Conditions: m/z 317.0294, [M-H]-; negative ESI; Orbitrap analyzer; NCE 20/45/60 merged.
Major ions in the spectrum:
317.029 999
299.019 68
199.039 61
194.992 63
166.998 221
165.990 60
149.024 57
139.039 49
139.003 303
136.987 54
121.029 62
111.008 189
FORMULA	C15H10O8
SMILES	O=c1c(O)c(-c2ccc(O)c(O)c2)oc2c(O)c(O)cc(O)c12
NAME	Gossypetin
REPORTED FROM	Haldina cordifolia, Rhodiola rosea, Millettia zechiana, Lotus corniculatus and others
